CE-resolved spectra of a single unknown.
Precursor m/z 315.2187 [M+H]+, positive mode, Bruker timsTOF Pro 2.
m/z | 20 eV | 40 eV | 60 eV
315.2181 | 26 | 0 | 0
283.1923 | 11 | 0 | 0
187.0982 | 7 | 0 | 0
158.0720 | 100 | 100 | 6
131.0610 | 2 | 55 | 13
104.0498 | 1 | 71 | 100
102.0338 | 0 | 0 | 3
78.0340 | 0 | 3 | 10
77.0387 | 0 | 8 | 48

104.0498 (C7H6N+) becomes the base peak at high energy, while 158.0720 (C9H8N3+) holds that role at low energy.
Assigned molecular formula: C18H26N4O. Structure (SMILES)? COC(CNCc1ccc(-n2cncn2)cc1)C1CCCCC1.
